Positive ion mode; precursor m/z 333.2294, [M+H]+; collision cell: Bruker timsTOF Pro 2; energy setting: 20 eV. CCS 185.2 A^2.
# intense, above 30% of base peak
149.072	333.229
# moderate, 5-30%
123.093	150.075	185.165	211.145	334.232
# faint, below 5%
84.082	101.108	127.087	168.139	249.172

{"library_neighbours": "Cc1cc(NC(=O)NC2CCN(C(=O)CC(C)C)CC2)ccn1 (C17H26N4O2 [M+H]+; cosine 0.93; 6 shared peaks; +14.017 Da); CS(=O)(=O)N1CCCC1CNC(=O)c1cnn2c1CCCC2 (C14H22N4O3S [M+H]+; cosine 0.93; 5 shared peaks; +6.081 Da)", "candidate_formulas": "C11H28N10S (+0.6 ppm), C18H28N4O2 (+2.7 ppm), C11H25FN10O (+7.3 ppm); 14 CHNOPSFCl formulas within 10 ppm", "formula": "C18H28N4O2", "groups": "amide; urea; pyridine; piperidine", "smiles": "Cc1ccc(NC(=O)NC2CCN(C(=O)CC(C)C)CC2)c(C)n1"}
